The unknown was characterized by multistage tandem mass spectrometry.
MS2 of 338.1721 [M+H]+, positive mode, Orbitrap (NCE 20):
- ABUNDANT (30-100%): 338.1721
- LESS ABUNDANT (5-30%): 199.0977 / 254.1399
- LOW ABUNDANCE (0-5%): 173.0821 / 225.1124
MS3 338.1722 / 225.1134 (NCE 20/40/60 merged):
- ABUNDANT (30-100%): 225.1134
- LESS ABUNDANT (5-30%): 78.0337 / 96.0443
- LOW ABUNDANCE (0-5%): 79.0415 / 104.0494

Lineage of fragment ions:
C17H20N7O+, minus C4H7N3O gives C13H13N4+
1. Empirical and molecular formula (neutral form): C17H19N7O
2. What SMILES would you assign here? Cc1noc(CN2CCN(c3ccc(-c4ccccn4)nn3)CC2)n1
